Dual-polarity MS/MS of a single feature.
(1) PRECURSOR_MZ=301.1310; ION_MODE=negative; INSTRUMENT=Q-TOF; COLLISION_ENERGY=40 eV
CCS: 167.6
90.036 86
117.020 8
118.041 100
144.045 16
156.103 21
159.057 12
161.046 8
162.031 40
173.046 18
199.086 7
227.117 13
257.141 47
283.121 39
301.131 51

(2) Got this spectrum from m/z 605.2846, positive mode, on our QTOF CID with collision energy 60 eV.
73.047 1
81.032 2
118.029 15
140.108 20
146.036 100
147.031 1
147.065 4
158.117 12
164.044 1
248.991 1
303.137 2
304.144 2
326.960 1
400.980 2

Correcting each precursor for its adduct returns 302.1383 from 301.1310 as [M-H]-, 302.1387 from 605.2846 as [2M+H]+.
{"formula": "C15H18N4O3", "fragments": "from the [M-H]- precursor, 283.121 C15H15N4O2-, 257.141 C14H17N4O-, 156.103 C8H14NO2-, 118.041 C6H4N3-, 90.036 C6H4N-", "smiles": "O=C(O)CCC1CCCCN1C(=O)c1ccc2[nH]nnc2c1", "name": "3-[1-(1H-1,2,3-benzotriazole-5-carbonyl)piperidin-2-yl]propanoic acid"}
